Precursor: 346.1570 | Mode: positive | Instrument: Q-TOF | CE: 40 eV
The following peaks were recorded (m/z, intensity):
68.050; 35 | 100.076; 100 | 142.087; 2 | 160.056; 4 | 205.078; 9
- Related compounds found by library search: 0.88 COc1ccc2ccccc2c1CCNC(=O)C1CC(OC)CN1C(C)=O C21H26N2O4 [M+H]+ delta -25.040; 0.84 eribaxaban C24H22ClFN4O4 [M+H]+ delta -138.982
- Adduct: [M+H]+
- Monoisotopic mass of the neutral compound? 345.1489
- Elemental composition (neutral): C18H20FN3O3
- Substructures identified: amide; methoxy; benzene ring; pyrrolidine; aryl fluoride
- Annotated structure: COC1CC(c2nnc(C3CC3c3ccc(F)cc3)o2)N(C(C)=O)C1
